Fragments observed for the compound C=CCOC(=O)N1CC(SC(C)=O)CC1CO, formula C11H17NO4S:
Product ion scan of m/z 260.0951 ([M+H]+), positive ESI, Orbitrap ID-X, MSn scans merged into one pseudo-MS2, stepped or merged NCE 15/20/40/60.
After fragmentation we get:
160.0425 / 1000 C6H10NO2S+; 99.0261 / 713 C5H7S+; 74.0057 / 465; 65.0384 / 265 C5H5+; 44.9793 / 145 CHS+; 73.0105 / 140 C3H5S+; 86.0235 / 92 C3H4NO2+; 200.0740 / 80 C9H14NO2S+; 202.0533 / 80 C8H12NO3S+; 117.9955 / 78; 82.0649 / 76 C5H8N+; 43.0177 / 75 C2H3O+; 55.0541 / 68 C4H7+; 116.0526 / 66 C5H10NS+; 260.0952 / 66 C11H18NO4S+; 41.0385 / 48 C3H5+; 218.0849 / 45 C9H16NO3S+; 216.1056 / 37 C10H18NO2S+; 42.0338 / 36 C2H4N+; 67.0415 / 35 C4H5N+
